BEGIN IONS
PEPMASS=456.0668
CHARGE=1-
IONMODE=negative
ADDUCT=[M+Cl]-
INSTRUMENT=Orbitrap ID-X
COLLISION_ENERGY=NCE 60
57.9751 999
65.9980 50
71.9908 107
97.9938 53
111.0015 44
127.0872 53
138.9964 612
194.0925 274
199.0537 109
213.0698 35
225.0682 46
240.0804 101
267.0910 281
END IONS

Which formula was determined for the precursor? C18H20Cl2N5O3S-. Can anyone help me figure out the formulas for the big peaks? 127.0872 C6H11N2O-; 97.9938 C3H2N2S-. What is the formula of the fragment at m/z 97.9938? C3H2N2S-. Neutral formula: C18H20ClN5O3S. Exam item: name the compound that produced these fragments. 1-[2-(2-{[(4-CHLOROPHENYL)CARBAMOYL]AMINO}-1,3-THIAZOL-4-YL)ACETYL]PIPERIDINE-4-CARBOXAMIDE. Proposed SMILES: NC(=O)C1CCN(C(=O)Cc2csc(NC(=O)Nc3ccc(Cl)cc3)n2)CC1.
